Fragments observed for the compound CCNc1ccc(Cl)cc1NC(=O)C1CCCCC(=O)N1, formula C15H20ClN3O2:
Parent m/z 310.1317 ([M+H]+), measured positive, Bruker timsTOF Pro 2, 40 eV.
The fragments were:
<mzs>233.085 205.054 275.096 142.030 247.101 220.077 181.054 219.069 112.077 166.030 171.069 84.082 292.122 192.045 153.022 247.064 218.061 191.038 193.053 231.069</mzs>
<intensities>100 78 78 60 58 51 36 35 31 27 27 19 14 14 12 11 9 8 6 6</intensities>
Ion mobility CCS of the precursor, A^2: 174.7
